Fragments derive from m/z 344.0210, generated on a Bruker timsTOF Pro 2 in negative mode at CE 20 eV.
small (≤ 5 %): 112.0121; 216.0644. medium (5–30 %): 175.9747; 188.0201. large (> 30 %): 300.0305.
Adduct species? [M-H]-. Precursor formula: C14H9F3NO4S-. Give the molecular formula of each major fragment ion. 300.0305 C13H9F3NO2S-, 175.9747 C6H2F2O2S-. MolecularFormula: C14H10F3NO4S. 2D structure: CN(c1ccc(F)cc1)S(=O)(=O)c1cc(C(=O)O)c(F)cc1F.
